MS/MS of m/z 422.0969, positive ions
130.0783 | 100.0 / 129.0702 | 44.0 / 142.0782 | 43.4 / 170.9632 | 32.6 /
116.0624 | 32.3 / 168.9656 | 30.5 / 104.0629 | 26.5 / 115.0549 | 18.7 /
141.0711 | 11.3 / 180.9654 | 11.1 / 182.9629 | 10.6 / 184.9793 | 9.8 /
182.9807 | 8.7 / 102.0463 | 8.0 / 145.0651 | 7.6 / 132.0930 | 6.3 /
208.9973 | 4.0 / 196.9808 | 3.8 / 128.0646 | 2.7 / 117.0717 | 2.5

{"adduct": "[M+H]+", "neutral_mass": "421.0889", "formula": "C20H24BrNO4", "fragments": "182.9807 C8H8Br+, 180.9654 C8H6Br+, 168.9656 C7H6Br+, 142.0782 C11H10+, 141.0711 C11H9+, 130.0783 C10H10+, 129.0702 C10H9+, 104.0629 C8H8+", "rdbe": "9", "groups": "carboxylic acid; amide; benzene ring; piperidine; aryl bromide", "smiles": "O=C(O)C1CC12CCN(C(=O)C1(c3cccc(Br)c3)CCOCC1)CC2", "instrument": "Bruker timsTOF Pro 2", "collision_energy": "60 eV", "ccs": "188.2"}
